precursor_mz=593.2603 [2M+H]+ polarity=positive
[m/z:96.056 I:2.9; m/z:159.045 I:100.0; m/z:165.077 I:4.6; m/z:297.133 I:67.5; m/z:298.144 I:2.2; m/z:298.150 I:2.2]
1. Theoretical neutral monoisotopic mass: 296.1273
2. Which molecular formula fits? C16H16N4O2
3. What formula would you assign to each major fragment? 297.133 C16H17N4O2+; 165.077 C7H9N4O+; 159.045 C10H7O2+
4. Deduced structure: N1(C(=O)c2cc3cccc(C)c3o2)CCn2c(C)nnc2C1
5. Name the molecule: 3-methyl-7-(7-methyl-1-benzofuran-2-carbonyl)-5H,6H,7H,8H-[1,2,4]triazolo[4,3-a]pyrazine
6. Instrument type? Bruker timsTOF Pro 2
7. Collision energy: 60 eV
8. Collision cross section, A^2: 234.4
